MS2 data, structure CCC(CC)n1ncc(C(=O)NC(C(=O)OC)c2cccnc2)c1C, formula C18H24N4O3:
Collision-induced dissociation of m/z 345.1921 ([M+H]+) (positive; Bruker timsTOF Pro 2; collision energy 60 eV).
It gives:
109.041 100, 105.046 42, 79.043 41, 170.073 13, 215.094 11, 156.063 9, 107.061 7, 129.047 6, 108.045 4, 197.083 4, 83.062 4, 131.061 4
Collision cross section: 194.0
